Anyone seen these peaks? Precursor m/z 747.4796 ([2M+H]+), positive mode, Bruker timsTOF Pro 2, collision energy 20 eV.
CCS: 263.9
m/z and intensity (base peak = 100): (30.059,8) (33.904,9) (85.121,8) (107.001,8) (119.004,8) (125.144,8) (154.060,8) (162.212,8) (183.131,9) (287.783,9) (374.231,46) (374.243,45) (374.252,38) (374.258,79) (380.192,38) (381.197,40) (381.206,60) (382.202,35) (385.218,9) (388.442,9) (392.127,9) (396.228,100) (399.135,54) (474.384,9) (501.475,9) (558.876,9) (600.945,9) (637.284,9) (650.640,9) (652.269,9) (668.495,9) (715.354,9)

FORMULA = C21H31N3O3
PRECURSOR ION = C42H63N6O6+
FRAGMENTS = 374.243 C21H32N3O3+
SMILES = CCCN(C(=O)C1COCCN1C)C1CCN(C(=O)c2ccccc2)CC1
NAME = N-(1-benzoylpiperidin-4-yl)-4-methyl-N-propylmorpholine-3-carboxamide
